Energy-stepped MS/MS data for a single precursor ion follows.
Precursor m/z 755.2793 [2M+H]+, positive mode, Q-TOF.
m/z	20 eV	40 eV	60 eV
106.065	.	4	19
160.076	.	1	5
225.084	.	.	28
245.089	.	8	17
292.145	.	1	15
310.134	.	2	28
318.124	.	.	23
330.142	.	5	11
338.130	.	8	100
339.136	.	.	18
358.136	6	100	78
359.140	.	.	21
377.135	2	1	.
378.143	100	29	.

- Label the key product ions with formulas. 358.136 C19H18F2N3O2+; 338.130 C19H17FN3O2+; 318.124 C19H16N3O2+; 292.145 C18H18N3O+; 245.089 C11H12F3N2O+; 225.084 C11H11F2N2O+; 106.065 C7H8N+
- Deduce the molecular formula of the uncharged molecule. C19H18F3N3O2
- Structure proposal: CC(=O)Nc1ccc(NC2CCN(c3ccccc3)C2=O)c(C(F)(F)F)c1
